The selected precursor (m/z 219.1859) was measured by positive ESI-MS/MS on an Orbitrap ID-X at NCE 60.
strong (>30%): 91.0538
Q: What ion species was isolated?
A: [M+H]+
Q: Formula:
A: C14H22N2
Q: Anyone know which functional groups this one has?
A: secondary amine; tertiary amine; benzene ring; piperidine
Q: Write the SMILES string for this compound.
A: CNC1CN(Cc2ccccc2)CCC1C
Q: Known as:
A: 1-BENZYL-N,4-DIMETHYLPIPERIDIN-3-AMINE
